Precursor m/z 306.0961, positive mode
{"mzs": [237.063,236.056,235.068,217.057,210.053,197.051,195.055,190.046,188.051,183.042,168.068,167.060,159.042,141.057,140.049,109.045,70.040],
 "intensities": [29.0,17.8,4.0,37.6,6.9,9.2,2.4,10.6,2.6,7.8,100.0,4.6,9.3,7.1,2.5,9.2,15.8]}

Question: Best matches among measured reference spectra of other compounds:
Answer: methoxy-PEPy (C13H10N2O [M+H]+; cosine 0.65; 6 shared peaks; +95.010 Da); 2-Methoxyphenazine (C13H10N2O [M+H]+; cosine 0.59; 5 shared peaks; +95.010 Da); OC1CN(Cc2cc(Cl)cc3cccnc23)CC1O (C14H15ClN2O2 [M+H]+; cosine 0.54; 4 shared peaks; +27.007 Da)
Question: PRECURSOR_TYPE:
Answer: [M+H]+
Question: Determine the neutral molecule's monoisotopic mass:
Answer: 305.0888
Question: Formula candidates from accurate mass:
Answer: C14H10F3N5 (0.0 ppm), C8H20FN3O4S2 (+2.9 ppm), C15H15NO6 (-3.7 ppm); 21 CHNOPSFCl formulas within 5 ppm
Question: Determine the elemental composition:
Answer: C14H10F3N5
Question: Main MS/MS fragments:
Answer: 237.063 C12H8F3N2+, 236.056 C12H7F3N2+, 217.057 C12H7F2N2+
Question: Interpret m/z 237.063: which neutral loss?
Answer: C2H3N3
Question: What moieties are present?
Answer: benzene ring; trifluoromethyl
Question: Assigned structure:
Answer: n1(-c2cccc(C(F)(F)F)c2)cccc1C=Nn1cnnc1
Question: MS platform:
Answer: Orbitrap ID-X
Question: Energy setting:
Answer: NCE 60
